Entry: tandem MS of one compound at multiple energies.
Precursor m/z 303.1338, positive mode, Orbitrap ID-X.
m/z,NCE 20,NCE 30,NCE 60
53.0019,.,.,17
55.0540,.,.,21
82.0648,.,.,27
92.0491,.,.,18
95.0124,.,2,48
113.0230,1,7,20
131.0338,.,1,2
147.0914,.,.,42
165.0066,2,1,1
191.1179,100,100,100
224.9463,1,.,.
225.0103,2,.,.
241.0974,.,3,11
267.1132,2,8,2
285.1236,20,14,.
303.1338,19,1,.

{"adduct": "[M+H]+", "fragments": "285.1236 C16H17N2O3+, 241.0974 C14H13N2O2+, 191.1179 C11H15N2O+, 147.0914 C9H11N2+, 113.0230 C5H5O3+, 95.0124 C5H3O2+, 92.0491 C6H6N+, 82.0648 C5H8N+", "formula": "C16H18N2O4", "smiles": "O=C1CCCCN1c1cccc(NC(=O)C2(C(=O)O)CC2)c1"}
